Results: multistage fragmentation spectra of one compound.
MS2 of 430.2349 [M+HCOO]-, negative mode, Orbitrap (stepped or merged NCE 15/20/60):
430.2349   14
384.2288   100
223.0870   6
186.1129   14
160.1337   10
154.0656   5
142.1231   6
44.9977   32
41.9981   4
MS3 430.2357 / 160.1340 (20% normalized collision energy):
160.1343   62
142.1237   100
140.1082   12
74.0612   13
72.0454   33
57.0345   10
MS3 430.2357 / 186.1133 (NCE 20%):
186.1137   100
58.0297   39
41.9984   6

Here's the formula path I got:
C23H32N3O5-, minus C15H14N2O3 gives C8H18NO2-
C23H32N3O5-, minus C14H16N2O2 gives C9H16NO3-
- Provide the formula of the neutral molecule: C22H31N3O3
- Chemical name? 3-(1,4-dihydroxy-5,5-dimethylhexan-2-yl)-1-{1-[4-(pyridin-4-yl)phenyl]ethyl}urea
- Output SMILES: CC(NC(=O)NC(CO)CC(O)C(C)(C)C)c1ccc(-c2ccncc2)cc1
